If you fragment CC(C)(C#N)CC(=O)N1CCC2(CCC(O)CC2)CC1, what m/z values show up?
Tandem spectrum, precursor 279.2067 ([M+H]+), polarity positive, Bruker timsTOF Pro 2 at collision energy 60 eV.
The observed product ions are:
107.0857[30](C8H11+) 105.0702[42](C8H9+) 93.0699[71](C7H9+) 91.0544[100](C7H7+) 81.0701[29](C6H9+) 79.0545[94](C6H7+) 77.0388[89](C6H5+) 67.0548[23](C5H7+)
CCS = 171.6
